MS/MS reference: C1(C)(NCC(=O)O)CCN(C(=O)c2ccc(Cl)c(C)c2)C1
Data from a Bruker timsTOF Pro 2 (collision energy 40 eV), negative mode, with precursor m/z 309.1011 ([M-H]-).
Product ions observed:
(125.016 100)(C7H6Cl-)  (168.022 43)(C8H7ClNO-)  (182.039 20)(C9H9ClNO-)  (194.039 35)  (200.108 27)(C13H14NO-)  (229.135 66)(C14H17N2O-)  (234.066 40)(C13H13ClNO-)  (309.102 34)(C15H18ClN2O3-)
CCS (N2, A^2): 243.7
